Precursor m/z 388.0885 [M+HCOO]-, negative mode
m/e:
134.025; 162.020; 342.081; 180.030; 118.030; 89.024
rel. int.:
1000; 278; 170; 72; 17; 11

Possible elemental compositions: C16H14FN5OS (0.0 ppm), C14H17NO9 (-0.1 ppm), C10H22ClN5O2S2 (-0.1 ppm), C12H19F2NO6S (+0.5 ppm), C7H14F5N5O5 (-3.5 ppm); 41 CHNOPSFCl formulas within 5 ppm. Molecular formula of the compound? C14H17NO9. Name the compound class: Organic oxygen compounds > Organooxygen compounds > Carbohydrates and carbohydrate conjugates. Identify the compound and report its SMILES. O=C1C(OC2OC(CO)C(O)C(O)C2O)Oc2ccccc2N1O. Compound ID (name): DIBOA beta-D-glucoside. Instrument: Orbitrap ID-X. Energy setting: 20% (normalized).
